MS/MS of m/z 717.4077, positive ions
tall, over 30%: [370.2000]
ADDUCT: [2M+Na]+
FORMULA: C20H29NO4
INSTRUMENT: Bruker timsTOF Pro 2
COLLISION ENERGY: 20/40/60 eV combined
CCS: 290.4
